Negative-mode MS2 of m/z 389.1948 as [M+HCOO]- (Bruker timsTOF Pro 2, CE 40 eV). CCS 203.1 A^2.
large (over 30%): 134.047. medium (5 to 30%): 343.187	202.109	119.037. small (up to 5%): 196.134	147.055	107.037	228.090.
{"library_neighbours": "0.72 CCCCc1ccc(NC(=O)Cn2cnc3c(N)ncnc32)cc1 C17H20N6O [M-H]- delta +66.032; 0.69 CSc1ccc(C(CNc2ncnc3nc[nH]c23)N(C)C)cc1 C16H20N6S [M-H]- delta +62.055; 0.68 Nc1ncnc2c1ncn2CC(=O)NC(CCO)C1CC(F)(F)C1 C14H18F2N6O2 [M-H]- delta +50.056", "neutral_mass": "344.1961", "candidate_formulas": "C12H27F3N6S (-1.2 ppm), C17H24N6O2 (+1.5 ppm), C22H26F2O (+4.1 ppm), C21H28O4 (-6.3 ppm); 38 CHNOPSFCl formulas within 10 ppm", "formula": "C17H24N6O2", "precursor_ion": "C18H25N6O4-", "smiles": "n12cnnc1ccc(N1CCC(C(=O)NC3COC(C)(C)C3)CC1)n2"}
